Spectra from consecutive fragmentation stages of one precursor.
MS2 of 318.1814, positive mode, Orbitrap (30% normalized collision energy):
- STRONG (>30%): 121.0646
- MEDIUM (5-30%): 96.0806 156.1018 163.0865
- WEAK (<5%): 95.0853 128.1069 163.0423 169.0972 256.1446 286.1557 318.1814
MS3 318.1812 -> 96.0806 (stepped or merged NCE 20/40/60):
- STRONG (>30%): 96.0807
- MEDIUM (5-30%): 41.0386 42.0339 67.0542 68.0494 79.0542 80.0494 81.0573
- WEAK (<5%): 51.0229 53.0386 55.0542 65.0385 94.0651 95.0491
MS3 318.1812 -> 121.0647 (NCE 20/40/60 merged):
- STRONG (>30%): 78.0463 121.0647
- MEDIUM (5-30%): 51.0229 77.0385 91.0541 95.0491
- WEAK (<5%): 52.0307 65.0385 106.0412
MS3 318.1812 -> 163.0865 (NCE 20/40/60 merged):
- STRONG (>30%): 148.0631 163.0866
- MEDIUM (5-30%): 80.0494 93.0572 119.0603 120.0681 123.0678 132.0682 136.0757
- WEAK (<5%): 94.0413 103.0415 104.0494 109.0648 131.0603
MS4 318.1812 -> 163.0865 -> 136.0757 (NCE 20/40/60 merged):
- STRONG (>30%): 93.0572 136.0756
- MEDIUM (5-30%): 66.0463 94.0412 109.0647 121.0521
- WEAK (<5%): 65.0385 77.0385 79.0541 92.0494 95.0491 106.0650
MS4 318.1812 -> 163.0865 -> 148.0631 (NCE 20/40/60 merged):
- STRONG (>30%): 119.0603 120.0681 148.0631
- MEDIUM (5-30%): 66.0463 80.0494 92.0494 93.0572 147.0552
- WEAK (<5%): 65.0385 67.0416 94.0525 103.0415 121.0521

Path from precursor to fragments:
C17H24N3O3+ -(C11H14N2O3)-> C6H10N+
C17H24N3O3+ -(C9H15N3O2)-> C8H9O+
C17H24N3O3+ -(C8H13NO2)-> C9H11N2O+ -(CHN)-> C8H10NO+
C17H24N3O3+ -(C8H13NO2)-> C9H11N2O+ -(CH3)-> C8H8N2O+
Adduct: [M+H]+
Formula: C17H23N3O3
Smiles: COCC1(c2nc(Cc3ccc(OC)cc3)no2)CCNCC1
